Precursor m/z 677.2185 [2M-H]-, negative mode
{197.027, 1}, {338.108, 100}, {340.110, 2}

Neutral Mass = 339.1140
Formula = C16H21NO5S
Precursor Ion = C32H41N2O10S2-
Fragments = 338.108 C16H20NO5S-
Smiles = CC1(C)CN(S(=O)(=O)c2ccc(C3CC3)cc2)C(C(=O)O)CO1
Name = 4-(4-cyclopropylbenzenesulfonyl)-6,6-dimethylmorpholine-3-carboxylic acid
Instrument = Bruker timsTOF Pro 2
Collision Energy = 20 eV
Ccs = 245.4
